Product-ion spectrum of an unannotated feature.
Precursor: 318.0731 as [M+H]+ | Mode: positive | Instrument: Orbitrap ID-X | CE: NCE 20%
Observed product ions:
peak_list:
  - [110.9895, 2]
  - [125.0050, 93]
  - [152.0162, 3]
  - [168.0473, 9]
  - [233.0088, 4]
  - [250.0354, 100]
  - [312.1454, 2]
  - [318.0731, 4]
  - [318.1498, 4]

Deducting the [M+H]+ adduct from the precursor gives 318.0731 - 1.0073 = 317.0658 Da.
My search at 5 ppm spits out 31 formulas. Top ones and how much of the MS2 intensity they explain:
C9H14F3N3O4S +0.4 ppm, 98%
C15H15N3OS2 +0.5 ppm, 99%
C12H16FN3O2S2 -3.1 ppm, 97%
C12H13F2N3O3S +4.0 ppm, 99%
C13H20NO2PS2 -4.7 ppm, 97%
Parsimony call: C15H15N3OS2 (+0.5 ppm, RDBE 10) beats C12H13F2N3O3S, which covers the fragments equally but needs more heteroatom kinds.
Reading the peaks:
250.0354 C12H12NOS2+, loss of C3H4N2
233.0088 C12H9OS2+, loss of C3H7N3
168.0473 C8H10NOS+, loss of C7H6N2S
125.0050 C6H5OS+, loss of C9H11N3S
Candidate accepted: Cc1csc(C(=O)NCC(c2ccsc2)n2cccn2)c1, C15H15N3OS2.
